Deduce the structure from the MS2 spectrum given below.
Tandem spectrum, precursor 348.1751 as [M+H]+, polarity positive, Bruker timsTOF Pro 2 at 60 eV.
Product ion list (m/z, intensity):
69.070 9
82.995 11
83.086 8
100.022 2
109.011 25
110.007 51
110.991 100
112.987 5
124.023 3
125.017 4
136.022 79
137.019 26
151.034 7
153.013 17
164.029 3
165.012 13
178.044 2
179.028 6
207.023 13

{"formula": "C18H25N3O2S", "smiles": "CCC(NC(=O)CCc1nnc(-c2ccsc2)o1)C1CCCCC1"}
